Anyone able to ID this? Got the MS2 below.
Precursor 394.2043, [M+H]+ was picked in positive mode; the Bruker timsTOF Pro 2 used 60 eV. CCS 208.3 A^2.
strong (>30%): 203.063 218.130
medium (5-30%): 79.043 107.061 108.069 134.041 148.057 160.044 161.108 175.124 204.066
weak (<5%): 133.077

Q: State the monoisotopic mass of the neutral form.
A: 393.1965
Q: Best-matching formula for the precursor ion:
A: C22H25FN5O+
Q: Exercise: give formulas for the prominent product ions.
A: 218.130 C12H16N3O+, 203.063 C11H8FN2O+, 160.044 C9H5FN2+
Q: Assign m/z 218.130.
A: C12H16N3O+
Q: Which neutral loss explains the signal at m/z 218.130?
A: C10H9FN2
Q: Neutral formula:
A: C22H24FN5O
Q: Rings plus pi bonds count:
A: 13
Q: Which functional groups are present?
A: amide; benzene ring; pyridine; piperidine; pyrazole; aryl fluoride
Q: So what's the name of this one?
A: 1-(4-fluorophenyl)-5-methyl-N-{[1-(pyridin-4-yl)piperidin-4-yl]methyl}-1H-pyrazole-3-carboxamide
Q: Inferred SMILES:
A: Cc1cc(C(=O)NCC2CCN(c3ccncc3)CC2)nn1-c1ccc(F)cc1
